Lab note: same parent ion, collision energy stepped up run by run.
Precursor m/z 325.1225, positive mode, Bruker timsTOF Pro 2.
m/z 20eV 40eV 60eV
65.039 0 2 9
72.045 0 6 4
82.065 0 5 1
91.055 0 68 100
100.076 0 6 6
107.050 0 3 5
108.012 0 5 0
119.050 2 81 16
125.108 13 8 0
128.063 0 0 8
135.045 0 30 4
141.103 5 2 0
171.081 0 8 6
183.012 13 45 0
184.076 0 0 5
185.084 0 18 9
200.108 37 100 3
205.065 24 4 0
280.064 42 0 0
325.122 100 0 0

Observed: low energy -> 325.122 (C15H21N2O4S+) base peak; high energy -> 91.055 (C7H7+) base peak.
What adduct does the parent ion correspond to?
[M+H]+
What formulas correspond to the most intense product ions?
280.064 C13H14NO4S+; 183.012 C8H7O3S+; 125.108 C7H13N2+; 119.050 C8H7O+; 91.055 C7H7+
Give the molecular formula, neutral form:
C15H20N2O4S
Annotation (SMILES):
c1cc2c(c(S(=O)(=O)N3CCC(C(=O)N(C)C)C3)c1)OCC2
